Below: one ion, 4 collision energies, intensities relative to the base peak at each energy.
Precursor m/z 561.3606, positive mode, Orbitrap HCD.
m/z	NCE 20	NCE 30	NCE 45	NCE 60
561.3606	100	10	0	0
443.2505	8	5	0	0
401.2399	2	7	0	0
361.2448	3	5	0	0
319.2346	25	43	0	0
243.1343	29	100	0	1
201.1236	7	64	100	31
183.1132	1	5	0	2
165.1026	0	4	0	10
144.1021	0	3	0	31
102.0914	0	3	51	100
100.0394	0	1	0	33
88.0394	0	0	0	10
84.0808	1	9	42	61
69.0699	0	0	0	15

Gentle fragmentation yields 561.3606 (C25H49N6O8+) as the main ion, while stronger fragmentation makes 102.0914 (C5H12NO+) the main ion.
adduct	[M+H]+
fragments	319.2346 C14H31N4O4+; 243.1343 C11H19N2O4+; 201.1236 C9H17N2O3+; 144.1021 C7H14NO2+; 102.0914 C5H12NO+; 100.0394 C4H6NO2+; 88.0394 C3H6NO2+; 84.0808 C5H10N+
formula	C25H48N6O8
np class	Fatty acids; Fatty amides
smiles	CC(=O)N(O)CCCCCNC(=O)CCC(=O)N(O)CCCCCNC(=O)CCC(=O)N(O)CCCCCN
name	deferoxamine
reported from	Streptomyces coelicolor, Streptomyces albidoflavus, Streptomyces pilosus and others
